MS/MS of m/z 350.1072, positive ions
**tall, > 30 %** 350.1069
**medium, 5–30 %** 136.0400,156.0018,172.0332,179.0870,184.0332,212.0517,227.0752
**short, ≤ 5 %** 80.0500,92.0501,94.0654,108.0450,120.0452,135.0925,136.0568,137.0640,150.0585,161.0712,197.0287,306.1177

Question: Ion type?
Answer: [M+H]+
Question: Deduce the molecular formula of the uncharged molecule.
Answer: C17H17ClFN3O2
Question: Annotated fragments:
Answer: 227.0752 C11H13ClFN2+; 184.0332 C9H8ClFN+; 172.0332 C8H8ClFN+; 156.0018 C7H4ClFN+; 136.0400 C7H6NO2+
Question: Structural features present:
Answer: carboxylic acid; tertiary amine; aniline nitrogen; benzene ring; pyridine; piperazine; aryl fluoride
Question: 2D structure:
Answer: O=C(O)c1cccnc1CN1CCN(c2ccc(F)cc2Cl)CC1
Question: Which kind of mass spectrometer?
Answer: Bruker timsTOF Pro 2
Question: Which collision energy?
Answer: 20/40/60 eV combined
Question: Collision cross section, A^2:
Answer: 179.8
